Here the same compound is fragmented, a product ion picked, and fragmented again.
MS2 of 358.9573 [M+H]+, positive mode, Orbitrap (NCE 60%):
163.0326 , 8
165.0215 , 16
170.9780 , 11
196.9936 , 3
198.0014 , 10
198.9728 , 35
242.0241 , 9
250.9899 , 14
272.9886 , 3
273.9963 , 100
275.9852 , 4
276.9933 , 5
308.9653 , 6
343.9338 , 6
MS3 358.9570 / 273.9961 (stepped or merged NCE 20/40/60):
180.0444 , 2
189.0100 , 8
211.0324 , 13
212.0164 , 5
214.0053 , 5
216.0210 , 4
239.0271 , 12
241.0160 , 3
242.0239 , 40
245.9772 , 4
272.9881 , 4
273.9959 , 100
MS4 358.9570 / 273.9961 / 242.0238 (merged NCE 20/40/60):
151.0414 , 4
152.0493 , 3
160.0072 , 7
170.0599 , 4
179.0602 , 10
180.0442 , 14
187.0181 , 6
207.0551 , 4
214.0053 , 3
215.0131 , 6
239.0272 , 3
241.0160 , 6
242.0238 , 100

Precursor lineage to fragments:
C14H10Cl3N2OS+, minus CH3Cl2 gives C13H7ClN2OS+, minus S gives C13H7ClN2O+
Q: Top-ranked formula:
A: C14H9Cl3N2OS
Q: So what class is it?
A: Ethers
Q: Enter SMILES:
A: CSc1nc2cc(Oc3cccc(Cl)c3Cl)c(Cl)cc2[nH]1
Q: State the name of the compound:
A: Triclabendazole
